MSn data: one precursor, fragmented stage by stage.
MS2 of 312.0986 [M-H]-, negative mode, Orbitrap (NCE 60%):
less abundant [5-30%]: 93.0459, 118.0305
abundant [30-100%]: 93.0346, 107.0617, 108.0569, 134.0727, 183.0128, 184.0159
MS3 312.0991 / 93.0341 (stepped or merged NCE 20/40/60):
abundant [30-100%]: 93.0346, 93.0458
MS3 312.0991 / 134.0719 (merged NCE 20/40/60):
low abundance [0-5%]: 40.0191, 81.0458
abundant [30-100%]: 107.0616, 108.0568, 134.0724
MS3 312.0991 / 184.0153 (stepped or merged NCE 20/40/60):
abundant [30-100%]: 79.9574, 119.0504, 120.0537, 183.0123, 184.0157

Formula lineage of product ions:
C16H14N3O4-, minus C10H9N3O3 gives C6H5O-
C16H14N3O4-, minus C9H6O4 gives C7H8N3-
C16H14N3O4-, minus C7H12O2 gives C9H2N3O2-
1. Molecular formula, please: C16H15N3O4
2. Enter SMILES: C(=O)(O)C1c2ccccc2OCCN1C(=O)c1cc(C)ncn1
